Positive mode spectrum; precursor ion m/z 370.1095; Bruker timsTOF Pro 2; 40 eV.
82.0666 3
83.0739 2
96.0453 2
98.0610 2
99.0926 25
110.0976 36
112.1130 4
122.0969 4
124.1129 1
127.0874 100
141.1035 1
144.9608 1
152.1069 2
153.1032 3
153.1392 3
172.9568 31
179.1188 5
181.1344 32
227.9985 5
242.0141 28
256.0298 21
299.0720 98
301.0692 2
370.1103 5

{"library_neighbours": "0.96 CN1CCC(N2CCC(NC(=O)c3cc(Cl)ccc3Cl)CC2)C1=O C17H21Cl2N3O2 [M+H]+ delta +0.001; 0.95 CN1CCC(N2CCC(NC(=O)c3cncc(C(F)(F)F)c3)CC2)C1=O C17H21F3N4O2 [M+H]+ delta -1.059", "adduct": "[M+H]+", "formula": "C17H21Cl2N3O2", "name": "3,5-dichloro-N-[1-(1-methyl-2-oxopyrrolidin-3-yl)piperidin-4-yl]benzamide", "smiles": "CN1CCC(N2CCC(NC(=O)c3cc(Cl)cc(Cl)c3)CC2)C1=O"}
